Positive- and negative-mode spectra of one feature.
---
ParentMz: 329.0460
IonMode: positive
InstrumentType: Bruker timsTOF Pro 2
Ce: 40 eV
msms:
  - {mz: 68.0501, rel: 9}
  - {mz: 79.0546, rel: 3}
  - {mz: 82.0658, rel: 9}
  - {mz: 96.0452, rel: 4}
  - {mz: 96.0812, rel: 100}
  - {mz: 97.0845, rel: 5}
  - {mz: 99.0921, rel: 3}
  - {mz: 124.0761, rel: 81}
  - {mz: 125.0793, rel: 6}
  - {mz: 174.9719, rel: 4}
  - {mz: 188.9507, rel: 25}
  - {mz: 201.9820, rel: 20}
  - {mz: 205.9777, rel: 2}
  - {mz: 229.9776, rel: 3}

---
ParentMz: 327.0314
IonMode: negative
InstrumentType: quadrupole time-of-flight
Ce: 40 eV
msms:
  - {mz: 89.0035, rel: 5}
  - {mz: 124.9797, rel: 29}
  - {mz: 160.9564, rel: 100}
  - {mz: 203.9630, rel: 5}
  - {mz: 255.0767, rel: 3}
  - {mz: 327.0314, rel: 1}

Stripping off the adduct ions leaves 328.0387 from 329.0460 as [M+H]+, 328.0387 from 327.0314 as [M-H]-.
formula	C14H14Cl2N2O3
fragments	from the [M+H]+ precursor, 201.9820 C8H6Cl2NO+, 188.9507 C7H3Cl2O2+, 124.0761 C7H10NO+, 96.0812 C6H10N+, 68.0501 C4H6N+
smiles	O=C(NC1CC(=O)N(C2CC2)C1)c1c(O)cc(Cl)cc1Cl
